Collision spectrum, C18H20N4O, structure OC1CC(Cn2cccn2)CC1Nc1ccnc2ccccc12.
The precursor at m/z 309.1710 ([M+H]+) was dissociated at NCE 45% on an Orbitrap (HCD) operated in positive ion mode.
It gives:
Major (over 30%): 241.1341 145.0762 79.0543 69.0448
Moderate (5 to 30%): 309.1718 223.1235 165.1026 97.0649
